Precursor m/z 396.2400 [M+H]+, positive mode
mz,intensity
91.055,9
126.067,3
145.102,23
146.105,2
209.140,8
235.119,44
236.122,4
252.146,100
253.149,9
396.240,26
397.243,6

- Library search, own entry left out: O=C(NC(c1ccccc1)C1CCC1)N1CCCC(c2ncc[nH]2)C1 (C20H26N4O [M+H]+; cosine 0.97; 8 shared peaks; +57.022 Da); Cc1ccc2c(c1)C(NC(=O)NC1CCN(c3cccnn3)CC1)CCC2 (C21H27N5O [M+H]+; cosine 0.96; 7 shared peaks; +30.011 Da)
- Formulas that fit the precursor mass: C17H32F3N5S (-0.8 ppm), C22H29N5O2 (+1.5 ppm), C14H33N7O4S (+3.2 ppm), C20H39Cl2NO2 (-7.7 ppm); 36 CHNOPSFCl formulas within 10 ppm
- Give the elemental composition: C22H29N5O2
- Formula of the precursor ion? C22H30N5O2+
- The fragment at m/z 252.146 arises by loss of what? C11H12
- Resolved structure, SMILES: COc1ccnc(NC2CCN(C(=O)NC(c3ccccc3)C3CCC3)CC2)n1
- Instrument: Bruker timsTOF Pro 2
- Energy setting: 20 eV
- CCS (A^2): 192.3
